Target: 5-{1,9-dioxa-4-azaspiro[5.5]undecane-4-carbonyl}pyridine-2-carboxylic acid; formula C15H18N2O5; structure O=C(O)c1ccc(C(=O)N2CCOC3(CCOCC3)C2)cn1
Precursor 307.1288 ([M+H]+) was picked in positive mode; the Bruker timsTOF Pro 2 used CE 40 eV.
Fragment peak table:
# intense (above 30% of base peak)
184.0974, 156.0661
# moderate (5-30%)
261.1222, 128.0709, 100.0392, 97.0649, 72.0445, 70.0286
# faint (below 5%)
231.1126, 161.0715, 154.0866, 150.0184, 106.0294, 102.0548, 100.0752, 88.0389, 78.0337
Ion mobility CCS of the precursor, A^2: 176.2
